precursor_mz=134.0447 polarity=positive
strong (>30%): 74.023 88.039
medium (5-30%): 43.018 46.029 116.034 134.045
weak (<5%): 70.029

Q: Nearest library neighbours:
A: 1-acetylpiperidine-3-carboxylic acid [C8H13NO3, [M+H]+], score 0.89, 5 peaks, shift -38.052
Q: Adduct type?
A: [M+H]+
Q: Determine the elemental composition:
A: C4H7NO4
Q: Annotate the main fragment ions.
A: 88.039 C3H6NO2+; 74.023 C2H4NO2+; 43.018 C2H3O+
Q: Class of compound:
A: Carboxylic acids and derivatives / Amino acids, peptides, and analogues
Q: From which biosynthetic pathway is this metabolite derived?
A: Amino acids and Peptides > Small peptides
Q: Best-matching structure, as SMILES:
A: NC(CC(=O)O)C(=O)O
Q: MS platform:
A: Orbitrap ID-X
Q: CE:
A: NCE 15/20/60 merged
